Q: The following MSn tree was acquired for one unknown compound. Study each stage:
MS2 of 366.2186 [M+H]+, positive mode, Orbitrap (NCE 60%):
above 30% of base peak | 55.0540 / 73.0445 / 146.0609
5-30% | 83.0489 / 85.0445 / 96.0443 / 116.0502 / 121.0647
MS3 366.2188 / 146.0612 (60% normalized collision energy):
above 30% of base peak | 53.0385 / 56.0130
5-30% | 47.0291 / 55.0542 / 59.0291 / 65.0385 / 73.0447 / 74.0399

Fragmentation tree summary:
C19H29FN3O3+, minus C13H20N2O gives C6H9FNO2+
formula: C19H28FN3O3
smiles: C1(F)(CO)CCN(C(=O)NCC(c2ccccc2OC)N2CCCC2)C1
